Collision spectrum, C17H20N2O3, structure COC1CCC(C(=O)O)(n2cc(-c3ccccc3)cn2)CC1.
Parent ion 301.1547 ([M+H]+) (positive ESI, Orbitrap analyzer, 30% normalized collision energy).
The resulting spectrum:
big peaks (over 30%): m/z 269.1289, 223.1233, 145.0760, 125.0596, 79.0541
mid-size peaks (5 to 30%): m/z 255.1495, 111.0804, 107.0491, 97.0647, 81.0698
small peaks (up to 5%): m/z 126.0912
